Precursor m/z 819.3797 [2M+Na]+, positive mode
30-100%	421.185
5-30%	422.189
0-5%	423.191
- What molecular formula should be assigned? C21H26N4O4
- Which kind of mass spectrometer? Bruker timsTOF Pro 2
- Collision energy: 20/40/60 eV combined
- CCS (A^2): 279.7
